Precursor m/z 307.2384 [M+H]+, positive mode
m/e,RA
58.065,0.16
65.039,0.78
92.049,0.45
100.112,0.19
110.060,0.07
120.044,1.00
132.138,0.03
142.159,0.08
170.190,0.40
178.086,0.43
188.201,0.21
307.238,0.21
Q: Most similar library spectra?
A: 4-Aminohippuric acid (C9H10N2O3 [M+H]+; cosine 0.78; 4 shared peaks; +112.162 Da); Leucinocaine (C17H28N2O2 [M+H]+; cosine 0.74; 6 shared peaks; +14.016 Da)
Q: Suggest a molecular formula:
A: C18H30N2O2
Q: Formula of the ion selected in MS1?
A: C18H31N2O2+
Q: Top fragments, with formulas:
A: 188.201 C11H26NO+; 178.086 C10H12NO2+; 170.190 C11H24N+; 142.159 C9H20N+; 120.044 C7H6NO+; 100.112 C6H14N+; 92.049 C6H6N+; 65.039 C5H5+
Q: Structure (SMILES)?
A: CCCCN(CCCC)CCCOC(=O)c1ccc(N)cc1
Q: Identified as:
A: butacaine
Q: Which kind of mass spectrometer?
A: Orbitrap ID-X, MSn scans merged into one pseudo-MS2
Q: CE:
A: merged NCE 20/30/40/60
